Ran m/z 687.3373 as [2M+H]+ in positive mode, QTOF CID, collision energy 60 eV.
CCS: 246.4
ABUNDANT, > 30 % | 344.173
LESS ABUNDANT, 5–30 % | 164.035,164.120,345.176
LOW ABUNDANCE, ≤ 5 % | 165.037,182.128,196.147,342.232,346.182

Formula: C17H21N5O3
Fragments: 344.173 C17H22N5O3+, 164.035 C8H6NO3+
Rdbe: 10
Smiles: c1(C(C)C)nnc2n1CC(NC(=O)c1c(C)cccc1[N+](=O)[O-])CC2
Name: 2-methyl-6-nitro-N-[3-(propan-2-yl)-5H,6H,7H,8H-[1,2,4]triazolo[4,3-a]pyridin-6-yl]benzamide
